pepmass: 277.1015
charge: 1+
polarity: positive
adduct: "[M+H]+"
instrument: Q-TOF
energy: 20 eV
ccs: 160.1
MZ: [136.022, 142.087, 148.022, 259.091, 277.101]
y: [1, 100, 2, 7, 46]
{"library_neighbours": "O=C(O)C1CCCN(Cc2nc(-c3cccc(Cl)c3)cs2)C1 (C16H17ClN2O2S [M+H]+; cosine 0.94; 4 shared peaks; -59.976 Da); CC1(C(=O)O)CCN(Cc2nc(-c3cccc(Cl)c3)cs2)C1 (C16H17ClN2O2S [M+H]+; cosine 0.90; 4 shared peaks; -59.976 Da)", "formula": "C14H16N2O2S", "neutral_losses": "H2O (water) to 259.091", "name": "1-[(1,3-benzothiazol-2-yl)methyl]piperidine-3-carboxylic acid", "smiles": "O=C(O)C1CCCN(Cc2nc3ccccc3s2)C1"}
